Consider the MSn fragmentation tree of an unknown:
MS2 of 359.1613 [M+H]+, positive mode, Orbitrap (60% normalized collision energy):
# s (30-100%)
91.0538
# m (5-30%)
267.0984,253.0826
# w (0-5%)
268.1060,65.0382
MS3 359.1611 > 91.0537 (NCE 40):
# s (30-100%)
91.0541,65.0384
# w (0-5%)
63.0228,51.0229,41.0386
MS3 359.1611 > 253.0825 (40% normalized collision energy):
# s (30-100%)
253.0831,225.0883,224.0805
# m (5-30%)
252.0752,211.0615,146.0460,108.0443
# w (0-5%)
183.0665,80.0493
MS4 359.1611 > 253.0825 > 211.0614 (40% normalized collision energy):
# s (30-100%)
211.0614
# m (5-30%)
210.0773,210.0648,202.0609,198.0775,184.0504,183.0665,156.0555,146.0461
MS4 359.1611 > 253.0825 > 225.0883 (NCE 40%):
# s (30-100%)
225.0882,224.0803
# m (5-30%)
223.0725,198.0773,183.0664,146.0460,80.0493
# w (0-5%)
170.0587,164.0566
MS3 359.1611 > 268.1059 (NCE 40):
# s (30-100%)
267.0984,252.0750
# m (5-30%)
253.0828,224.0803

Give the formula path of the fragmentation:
C20H19N6O+ -(C13H12N6O)-> C7H7+
C20H19N6O+ -(C8H10)-> C12H9N6O+ -(CH2N2)-> C11H7N4O+
C20H19N6O+ -(C8H10)-> C12H9N6O+ -(CO)-> C11H9N6+
C20H19N6O+ -(C7H7)-> C13H12N6O+
- Chemical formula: C20H18N6O
- Structural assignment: C(Nc1nc(Nc2ccc(OC)cc2)nc2nccnc12)c1ccccc1
